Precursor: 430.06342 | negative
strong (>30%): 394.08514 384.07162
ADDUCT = [M+Cl]-
CANDIDATE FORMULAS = C20H17N3O4S (+0.1 ppm), C23H13F4NO (+1.8 ppm), C21H10FN7O (+2.4 ppm), C9H20ClF2N7O4S (-3.5 ppm), C13H19F5NO5P (+4.9 ppm); 88 CHNOPSFCl formulas within 5 ppm
FORMULA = C20H17N3O4S
NEUTRAL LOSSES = ClH (hydrogen chloride) to 394.08514
SMILES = Cn1c(COc2ccc(CC3SC(=O)NC3=O)cc2)nc2ccccc2c1=O
NAME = Balaglitazone
INSTRUMENT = Orbitrap ID-X
COLLISION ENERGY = 15% (normalized)
